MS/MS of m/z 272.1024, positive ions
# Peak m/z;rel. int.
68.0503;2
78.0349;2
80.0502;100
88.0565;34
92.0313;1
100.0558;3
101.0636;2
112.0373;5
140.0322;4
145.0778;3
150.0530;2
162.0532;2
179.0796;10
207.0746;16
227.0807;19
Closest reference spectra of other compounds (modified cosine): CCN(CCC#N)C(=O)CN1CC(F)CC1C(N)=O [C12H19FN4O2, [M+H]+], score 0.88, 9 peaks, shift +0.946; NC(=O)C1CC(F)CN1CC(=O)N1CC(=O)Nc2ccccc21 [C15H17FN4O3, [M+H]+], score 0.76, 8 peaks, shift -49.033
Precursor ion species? [M+H]+
What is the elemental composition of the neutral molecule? C9H13F4N3O2
Assigned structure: NC(=O)C1CC(F)CN1CC(=O)NCC(F)(F)F
Instrument: Bruker timsTOF Pro 2
CE: 40 eV
Collision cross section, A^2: 155.7
